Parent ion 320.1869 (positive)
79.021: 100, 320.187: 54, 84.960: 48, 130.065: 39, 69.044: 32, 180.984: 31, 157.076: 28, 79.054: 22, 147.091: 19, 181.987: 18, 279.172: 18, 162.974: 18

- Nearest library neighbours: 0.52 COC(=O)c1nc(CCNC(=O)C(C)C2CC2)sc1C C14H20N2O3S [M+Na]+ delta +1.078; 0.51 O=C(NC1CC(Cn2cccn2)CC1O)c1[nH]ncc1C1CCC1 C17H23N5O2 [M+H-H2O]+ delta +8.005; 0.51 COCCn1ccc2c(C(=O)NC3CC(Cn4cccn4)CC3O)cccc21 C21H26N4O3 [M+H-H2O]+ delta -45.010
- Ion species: [M+H-H2O]+
- MolecularFormula: C19H23N5O
- Assign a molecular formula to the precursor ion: C19H22N5+
- Ring/double-bond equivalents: 11
- Identify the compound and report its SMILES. c1ccccc1-n1nccc1CNC1CC(Cn2cccn2)CC1O
- MS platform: Orbitrap ID-X
- Which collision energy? stepped or merged NCE 20/30/60
